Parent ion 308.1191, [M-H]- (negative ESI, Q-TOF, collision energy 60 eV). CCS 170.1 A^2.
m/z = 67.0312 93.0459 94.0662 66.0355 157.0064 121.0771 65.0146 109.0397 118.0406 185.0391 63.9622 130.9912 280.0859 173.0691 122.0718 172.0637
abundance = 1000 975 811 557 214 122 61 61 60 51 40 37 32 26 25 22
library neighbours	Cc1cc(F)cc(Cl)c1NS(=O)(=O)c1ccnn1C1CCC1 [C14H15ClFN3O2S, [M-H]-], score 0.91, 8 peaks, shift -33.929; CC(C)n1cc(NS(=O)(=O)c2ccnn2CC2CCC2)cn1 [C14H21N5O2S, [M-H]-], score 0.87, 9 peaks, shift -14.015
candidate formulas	C13H19N5O2S (+1.4 ppm), C10H17F2N5O4 (+4.9 ppm), C10H18ClF2N7 (-5.3 ppm), C10H23N5O2S2 (-9.5 ppm); 32 CHNOPSFCl formulas within 10 ppm
formula	C13H19N5O2S
smiles	CC(C)c1n[nH]cc1NS(=O)(=O)c1ccnn1C1CCC1
name	1-cyclobutyl-N-[3-(propan-2-yl)-1H-pyrazol-4-yl]-1H-pyrazole-5-sulfonamide
